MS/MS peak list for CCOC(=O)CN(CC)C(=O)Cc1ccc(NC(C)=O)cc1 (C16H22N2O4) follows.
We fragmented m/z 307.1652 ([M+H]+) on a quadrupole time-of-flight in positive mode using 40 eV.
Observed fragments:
106.0657:100[C7H8N+] 132.1022:16[C6H14NO2+] 148.0766:9[C9H10NO+]
